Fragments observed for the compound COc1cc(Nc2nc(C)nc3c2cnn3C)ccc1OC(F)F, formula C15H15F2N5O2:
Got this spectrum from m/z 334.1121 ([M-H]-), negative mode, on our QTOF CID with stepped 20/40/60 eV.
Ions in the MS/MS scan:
240.0900 7
268.0852 20 C13H10N5O2-
269.0927 61 C13H11N5O2-
278.0694 11 C14H8N5O2-
319.0899 5 C14H11F2N5O2-
334.1136 100 C15H14F2N5O2-
CCS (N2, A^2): 177.8
